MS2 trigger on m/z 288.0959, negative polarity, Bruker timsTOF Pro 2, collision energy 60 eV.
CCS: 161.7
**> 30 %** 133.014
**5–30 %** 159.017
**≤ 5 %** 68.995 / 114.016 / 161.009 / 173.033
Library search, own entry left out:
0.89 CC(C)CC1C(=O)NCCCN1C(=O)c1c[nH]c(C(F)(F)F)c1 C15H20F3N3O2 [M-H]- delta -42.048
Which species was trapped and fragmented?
[M-H]-
If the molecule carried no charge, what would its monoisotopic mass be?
289.1038
Formula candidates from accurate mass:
C10H19N5OS2 (+0.3 ppm), C17H17ClFN (-0.6 ppm), C12H14F3N3O2 (-2.2 ppm), C11H22Cl2FNO2 (+7.0 ppm), C8H10F3N9 (+7.1 ppm); 32 CHNOPSFCl formulas within 10 ppm
Predicted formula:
C12H14F3N3O2
Putative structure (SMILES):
CC1(C)C(=O)NCCN1C(=O)c1c[nH]c(C(F)(F)F)c1
